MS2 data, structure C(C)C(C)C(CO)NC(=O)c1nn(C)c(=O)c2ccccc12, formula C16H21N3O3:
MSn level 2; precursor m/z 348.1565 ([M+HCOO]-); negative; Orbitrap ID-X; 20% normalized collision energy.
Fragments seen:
MEDIUM (5-30%) at m/z 142.086 [C7H12NO2-]	102.034.
STRONG (30-100%) at m/z 302.150 [C16H20N3O3-]	159.055 [C9H7N2O-]	44.998.
